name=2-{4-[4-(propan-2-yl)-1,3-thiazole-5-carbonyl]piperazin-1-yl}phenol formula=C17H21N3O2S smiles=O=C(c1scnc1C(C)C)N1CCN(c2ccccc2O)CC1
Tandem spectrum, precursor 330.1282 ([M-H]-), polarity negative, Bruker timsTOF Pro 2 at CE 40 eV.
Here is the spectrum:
**DOMINANT** 99.0283
**INTERMEDIATE** 84.0047 / 126.0376 / 134.0604
CCS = 182.0
